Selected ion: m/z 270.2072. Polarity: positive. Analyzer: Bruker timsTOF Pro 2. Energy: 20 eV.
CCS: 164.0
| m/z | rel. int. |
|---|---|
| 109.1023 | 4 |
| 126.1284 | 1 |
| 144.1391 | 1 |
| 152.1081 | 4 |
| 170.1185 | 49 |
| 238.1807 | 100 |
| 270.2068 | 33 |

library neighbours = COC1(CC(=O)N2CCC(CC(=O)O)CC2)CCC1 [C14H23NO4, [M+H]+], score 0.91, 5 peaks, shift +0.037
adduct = [M+H]+
formula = C15H27NO3
fragments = 238.1807 C14H24NO2+; 170.1185 C9H16NO2+; 152.1081 C9H14NO+; 109.1023 C8H13+
smiles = COC1(CC(=O)N2CCC(CO)(C(C)C)C2)CCC1
name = 1-[3-(hydroxymethyl)-3-(propan-2-yl)pyrrolidin-1-yl]-2-(1-methoxycyclobutyl)ethan-1-one
